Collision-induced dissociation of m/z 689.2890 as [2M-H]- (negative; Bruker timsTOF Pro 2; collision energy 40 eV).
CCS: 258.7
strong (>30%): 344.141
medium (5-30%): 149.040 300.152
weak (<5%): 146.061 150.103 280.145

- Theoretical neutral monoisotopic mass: 345.1489
- Molecular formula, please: C18H20FN3O3
- Which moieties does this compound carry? carboxylic acid; amide; benzene ring; piperidine; pyrazole; aryl fluoride
- Translate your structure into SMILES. O=C(O)c1cnn(C2CCN(C(=O)CCc3ccccc3F)CC2)c1
